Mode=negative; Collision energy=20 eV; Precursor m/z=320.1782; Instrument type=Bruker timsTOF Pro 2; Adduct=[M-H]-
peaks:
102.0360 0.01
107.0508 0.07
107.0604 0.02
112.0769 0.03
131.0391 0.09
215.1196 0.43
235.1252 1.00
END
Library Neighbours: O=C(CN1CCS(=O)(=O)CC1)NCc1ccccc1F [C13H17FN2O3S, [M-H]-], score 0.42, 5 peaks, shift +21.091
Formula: C17H24FN3O2
Precursor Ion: C17H23FN3O2-
Smiles: CC(C)NC(=O)N1CCCC(C(=O)NCc2ccccc2F)C1
